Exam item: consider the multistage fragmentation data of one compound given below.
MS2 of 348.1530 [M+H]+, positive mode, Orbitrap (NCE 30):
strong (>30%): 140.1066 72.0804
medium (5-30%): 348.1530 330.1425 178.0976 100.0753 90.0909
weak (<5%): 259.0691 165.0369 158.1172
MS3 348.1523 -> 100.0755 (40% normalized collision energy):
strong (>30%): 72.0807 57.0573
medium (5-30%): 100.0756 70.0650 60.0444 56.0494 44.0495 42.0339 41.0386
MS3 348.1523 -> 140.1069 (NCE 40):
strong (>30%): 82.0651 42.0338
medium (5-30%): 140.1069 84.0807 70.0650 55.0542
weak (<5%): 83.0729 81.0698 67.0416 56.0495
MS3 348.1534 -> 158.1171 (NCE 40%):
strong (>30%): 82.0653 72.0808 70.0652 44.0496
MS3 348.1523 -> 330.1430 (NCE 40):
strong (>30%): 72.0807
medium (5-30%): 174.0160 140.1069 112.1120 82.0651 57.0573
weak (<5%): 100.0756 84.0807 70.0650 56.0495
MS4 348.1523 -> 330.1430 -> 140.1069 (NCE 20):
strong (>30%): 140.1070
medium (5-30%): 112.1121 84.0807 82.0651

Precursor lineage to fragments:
C15H21F3N3O3+ -(C10H11F3N2O2)-> C5H10NO+
C15H21F3N3O3+ -(C7H7F3N2O2)-> C8H14NO+
C15H21F3N3O3+ -(C7H5F3N2O)-> C8H16NO2+
C15H21F3N3O3+ -(H2O)-> C15H19F3N3O2+ -(C7H5F3N2O)-> C8H14NO+
formula: C15H20F3N3O3
smiles: CC1COCC(CO)(CNC(=O)c2ccnc(C(F)(F)F)c2)N1C
